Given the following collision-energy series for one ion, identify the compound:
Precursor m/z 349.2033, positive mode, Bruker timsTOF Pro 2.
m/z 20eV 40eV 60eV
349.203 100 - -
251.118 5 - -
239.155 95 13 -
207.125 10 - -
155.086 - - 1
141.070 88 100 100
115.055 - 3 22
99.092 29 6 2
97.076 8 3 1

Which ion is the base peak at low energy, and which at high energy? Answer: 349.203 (C21H25N4O+) and 141.070 (C11H9+), respectively.
1. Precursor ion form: [M+H]+
2. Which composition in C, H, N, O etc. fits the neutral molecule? C21H24N4O
3. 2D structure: c1ccc2c(CN3CCN(Cc4nnc(C5CC5)o4)CC3)cccc2c1
4. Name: 1-[(5-cyclopropyl-1,3,4-oxadiazol-2-yl)methyl]-4-[(naphthalen-1-yl)methyl]piperazine
